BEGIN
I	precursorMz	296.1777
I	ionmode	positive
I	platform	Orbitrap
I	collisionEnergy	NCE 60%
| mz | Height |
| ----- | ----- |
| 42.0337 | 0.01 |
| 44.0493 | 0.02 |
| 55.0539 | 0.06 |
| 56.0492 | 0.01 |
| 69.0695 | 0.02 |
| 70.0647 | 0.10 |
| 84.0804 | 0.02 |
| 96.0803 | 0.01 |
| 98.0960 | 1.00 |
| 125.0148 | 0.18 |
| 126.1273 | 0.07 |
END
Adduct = [M+H]+
Formula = C17H26ClNO
Name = Pitolisant
Smiles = Clc1ccc(CCCOCCCN2CCCCC2)cc1
